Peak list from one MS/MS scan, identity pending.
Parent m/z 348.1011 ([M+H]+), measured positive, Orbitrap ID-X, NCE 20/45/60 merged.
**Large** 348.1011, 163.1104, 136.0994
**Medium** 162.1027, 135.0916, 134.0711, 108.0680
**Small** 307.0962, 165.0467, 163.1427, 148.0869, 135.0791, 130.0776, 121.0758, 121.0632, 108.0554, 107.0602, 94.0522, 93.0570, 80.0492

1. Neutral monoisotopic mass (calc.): 347.0940
2. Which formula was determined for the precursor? C16H18N3O4S+
3. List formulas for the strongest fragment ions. 163.1104 C9H13N3+; 162.1027 C9H12N3+; 136.0994 C8H12N2+; 135.0916 C8H11N2+; 134.0711 C7H8N3+; 108.0680 C6H8N2+; 107.0602 C6H7N2+
4. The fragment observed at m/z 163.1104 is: C9H13N3+
5. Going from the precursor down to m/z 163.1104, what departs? C7H5O4S
6. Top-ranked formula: C16H17N3O4S
7. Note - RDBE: 10
8. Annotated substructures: aniline nitrogen; sulfonamide; benzene ring; pyridine; pyrrolidine
9. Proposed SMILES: O1COc2c1cccc2S(=O)(=O)Nc1ccc(N2CCCC2)nc1
